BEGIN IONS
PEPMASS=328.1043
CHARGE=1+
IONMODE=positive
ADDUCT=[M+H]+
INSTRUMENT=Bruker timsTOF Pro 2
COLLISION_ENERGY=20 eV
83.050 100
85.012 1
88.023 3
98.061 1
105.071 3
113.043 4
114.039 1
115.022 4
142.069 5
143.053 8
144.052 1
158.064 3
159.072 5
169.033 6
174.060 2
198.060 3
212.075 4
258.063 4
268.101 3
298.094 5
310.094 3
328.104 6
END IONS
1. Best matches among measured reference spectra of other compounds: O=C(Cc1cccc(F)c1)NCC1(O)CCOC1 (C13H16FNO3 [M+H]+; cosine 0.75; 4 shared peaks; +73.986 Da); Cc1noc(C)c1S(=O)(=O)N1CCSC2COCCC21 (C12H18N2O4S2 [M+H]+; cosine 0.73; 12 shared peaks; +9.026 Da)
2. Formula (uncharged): C15H21NO3S2
3. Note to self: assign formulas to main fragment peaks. 298.094 C14H20NO2S2+, 258.063 C11H16NO2S2+, 212.075 C10H14NO2S+, 169.033 C8H9O2S+, 159.072 C7H13NOS+, 143.053 C7H11OS+, 142.069 C7H12NS+, 83.050 C5H7O+
4. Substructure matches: sulfonamide, thioether, benzene ring
5. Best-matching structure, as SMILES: CCc1cccc(S(=O)(=O)N2CCSC3COCCC32)c1
